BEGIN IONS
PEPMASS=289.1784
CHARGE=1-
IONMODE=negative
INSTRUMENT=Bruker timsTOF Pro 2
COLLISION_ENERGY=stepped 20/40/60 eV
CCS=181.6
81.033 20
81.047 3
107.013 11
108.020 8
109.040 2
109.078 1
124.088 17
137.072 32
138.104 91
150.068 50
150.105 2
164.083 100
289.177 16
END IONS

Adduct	[M-H]-
Neutral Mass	290.1855
Precursor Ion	C14H21N6O-
Fragments	164.083 C8H10N3O-; 150.068 C7H8N3O-; 138.104 C7H12N3-
Formula	C14H22N6O
Rdbe	7
Groups	urea; pyrazole
Smiles	Cc1nn(C)c(C)c1NC(=O)Nc1cnn(CC(C)C)c1
